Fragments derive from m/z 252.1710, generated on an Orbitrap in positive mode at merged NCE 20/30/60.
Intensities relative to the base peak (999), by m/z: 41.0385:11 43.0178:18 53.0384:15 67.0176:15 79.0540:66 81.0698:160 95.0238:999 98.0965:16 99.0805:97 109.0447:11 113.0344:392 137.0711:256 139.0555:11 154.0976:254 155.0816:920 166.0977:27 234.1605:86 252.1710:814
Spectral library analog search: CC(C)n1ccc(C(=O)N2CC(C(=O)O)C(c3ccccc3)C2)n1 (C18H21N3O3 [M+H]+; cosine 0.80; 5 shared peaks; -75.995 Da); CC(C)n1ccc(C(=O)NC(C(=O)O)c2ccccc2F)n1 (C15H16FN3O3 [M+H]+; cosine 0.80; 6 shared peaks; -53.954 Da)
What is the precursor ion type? [M+H]+
Formula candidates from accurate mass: C13H21N3O2 (+1.4 ppm), C10H22FN3O3 (-3.2 ppm), C8H22ClN7 (+4.8 ppm)
What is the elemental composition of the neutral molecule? C13H21N3O2
How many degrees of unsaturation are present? 5
SMILES: CC(C)n1ccc(C(=O)NCC2CCCCO2)n1
